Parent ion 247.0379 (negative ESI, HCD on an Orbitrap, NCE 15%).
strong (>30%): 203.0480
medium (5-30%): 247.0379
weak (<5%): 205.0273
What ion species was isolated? [M-H]-. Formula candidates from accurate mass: C11H8F4O2 (-3.5 ppm), C5H14Cl2N4O3 (+3.6 ppm), C6H14FO7P (-3.8 ppm), C10H9N4O2P (-4.6 ppm); 17 CHNOPSFCl formulas within 5 ppm. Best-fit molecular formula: C11H8F4O2. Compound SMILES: O=C(O)C1(c2cc(F)cc(C(F)(F)F)c2)CC1.
